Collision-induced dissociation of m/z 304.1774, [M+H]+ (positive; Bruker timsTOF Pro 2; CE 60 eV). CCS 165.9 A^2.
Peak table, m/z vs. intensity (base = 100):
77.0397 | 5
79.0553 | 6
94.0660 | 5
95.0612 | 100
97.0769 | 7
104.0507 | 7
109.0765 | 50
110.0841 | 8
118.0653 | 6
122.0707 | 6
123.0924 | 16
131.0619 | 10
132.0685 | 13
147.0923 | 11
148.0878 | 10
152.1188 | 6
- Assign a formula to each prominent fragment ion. 148.0878 C8H10N3+; 147.0923 C9H11N2+; 132.0685 C8H8N2+; 131.0619 C8H7N2+; 123.0924 C7H11N2+; 110.0841 C6H10N2+; 109.0765 C6H9N2+; 95.0612 C5H7N2+
- Which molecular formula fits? C15H21N5O2
- Degree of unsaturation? 8
- Contained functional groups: amide; pyrazole
- Putative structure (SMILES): Cc1cc(CC(=O)NC2CCOC2c2cnn(C)c2C)n[nH]1
